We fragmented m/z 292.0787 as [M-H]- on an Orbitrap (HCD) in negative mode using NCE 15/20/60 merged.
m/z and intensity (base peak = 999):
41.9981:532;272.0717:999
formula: C15H13F2NO3
fragments: 272.0717 C15H11FNO3-; 41.9981 CNO-
class: Benzene and substituted derivatives / Diphenylethers
groups: amide; phenol; benzene ring; aryl fluoride
smiles: CCc1cc(O)c(Oc2ccc(C(N)=O)cc2F)cc1F
